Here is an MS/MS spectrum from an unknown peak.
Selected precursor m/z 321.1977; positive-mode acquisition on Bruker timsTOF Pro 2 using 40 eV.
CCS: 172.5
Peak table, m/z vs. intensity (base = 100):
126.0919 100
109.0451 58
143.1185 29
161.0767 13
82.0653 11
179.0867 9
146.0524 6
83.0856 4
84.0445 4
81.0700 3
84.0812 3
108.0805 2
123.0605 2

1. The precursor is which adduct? [M+H]+
2. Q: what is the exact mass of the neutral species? 320.1900
3. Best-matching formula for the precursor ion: C18H26FN2O2+
4. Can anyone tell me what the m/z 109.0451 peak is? C7H6F+
5. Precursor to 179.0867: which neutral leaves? C7H14N2O
6. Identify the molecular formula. C18H25FN2O2
7. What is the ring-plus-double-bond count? 7
8. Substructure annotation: amide, lactam, benzene ring, aryl fluoride
9. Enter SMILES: CC(CC(=O)NCC1CC(=O)NC(C)C1)Cc1cccc(F)c1
